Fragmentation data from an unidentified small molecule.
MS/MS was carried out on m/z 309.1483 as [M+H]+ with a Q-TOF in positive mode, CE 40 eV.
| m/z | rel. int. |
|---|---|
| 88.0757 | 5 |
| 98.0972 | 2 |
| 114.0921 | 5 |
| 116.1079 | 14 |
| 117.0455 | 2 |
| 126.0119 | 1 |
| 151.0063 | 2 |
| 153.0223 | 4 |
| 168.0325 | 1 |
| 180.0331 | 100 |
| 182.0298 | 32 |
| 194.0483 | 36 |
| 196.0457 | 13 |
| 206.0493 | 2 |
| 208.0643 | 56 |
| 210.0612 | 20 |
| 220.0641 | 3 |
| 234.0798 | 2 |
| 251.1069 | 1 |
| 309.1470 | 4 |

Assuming [M+H]+, subtracting the adduct gives 309.1483 - 1.0073 = 308.1410 Da for the neutral.
Elemental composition C15H21ClN4O (+2.1 ppm, RDBE 7), picked from 36 formulas within 10 ppm.
Formulas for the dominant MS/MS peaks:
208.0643 C10H11ClN3+, loss of C5H11NO
194.0483 C9H9ClN3+, loss of C6H13NO
180.0331 C8H7ClN3+, loss of C7H15NO
116.1079 C6H14NO+, loss of C9H8ClN3
88.0757 C4H10NO+, loss of C11H12ClN3
Identified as Cc1c(Cl)cnc(N2CCCN(C(C)CO)CC2)c1C#N (molecular formula C15H21ClN4O).
